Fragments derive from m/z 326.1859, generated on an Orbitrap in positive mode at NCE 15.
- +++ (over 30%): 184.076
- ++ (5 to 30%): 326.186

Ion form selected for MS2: [M+H]+
MONOISOTOPIC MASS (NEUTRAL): 325.1790
Which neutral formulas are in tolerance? C16H27ClF3N (+0.6 ppm), C19H23N3O2 (-1.2 ppm), C12H20FN9O (+3.5 ppm); 14 CHNOPSFCl formulas within 5 ppm
Top-ranked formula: C19H23N3O2
Elucidated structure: CNC(=O)C1CCN(C(=O)CCc2ccc3ccccc3n2)CC1
